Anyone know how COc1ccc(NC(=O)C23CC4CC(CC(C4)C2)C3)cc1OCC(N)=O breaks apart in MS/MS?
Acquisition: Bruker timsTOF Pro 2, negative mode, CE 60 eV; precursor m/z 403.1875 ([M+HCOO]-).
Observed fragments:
#m/e|norm. int. [%]|ion
149.012|25|
207.041|5|C9H7N2O4-
256.134|8|C16H18NO2-
284.130|100|C17H18NO3-
